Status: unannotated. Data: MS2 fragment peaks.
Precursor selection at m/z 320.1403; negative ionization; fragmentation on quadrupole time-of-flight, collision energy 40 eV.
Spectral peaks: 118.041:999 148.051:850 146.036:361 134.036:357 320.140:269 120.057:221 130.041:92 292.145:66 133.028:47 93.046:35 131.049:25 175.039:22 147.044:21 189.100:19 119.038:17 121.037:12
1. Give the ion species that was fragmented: [M-H]-
2. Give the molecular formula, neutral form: C19H19N3O2
3. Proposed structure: O=C1CN(C(=O)CC2CC2Cc2ccccc2)c2ccncc2N1
